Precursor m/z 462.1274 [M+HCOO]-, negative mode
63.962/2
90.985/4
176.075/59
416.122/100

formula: C18H25ClFN3O3S
precursor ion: C19H26ClFN3O5S-
fragments: 416.122 C18H24ClFN3O3S-; 176.075 C7H14NO2S-; 90.985 C2H3O2S-
groups: sulfone, aniline nitrogen, urea, benzene ring, pyrrolidine, aryl fluoride, aryl chloride
smiles: CC1(C)CCN(C(=O)NC2CCN(c3ccc(Cl)c(F)c3)C2)CCS1(=O)=O
name: N-[1-(4-chloro-3-fluorophenyl)pyrrolidin-3-yl]-7,7-dimethyl-1,1-dioxo-1lambda6,4-thiazepane-4-carboxamide
instrument: Bruker timsTOF Pro 2
collision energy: 20/40/60 eV combined
ccs: 219.5
